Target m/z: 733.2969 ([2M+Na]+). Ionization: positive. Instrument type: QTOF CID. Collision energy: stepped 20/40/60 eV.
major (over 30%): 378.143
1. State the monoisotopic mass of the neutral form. 355.1532
2. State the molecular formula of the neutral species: C19H21N3O4
3. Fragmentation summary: 378.143 C19H21N3NaO4+
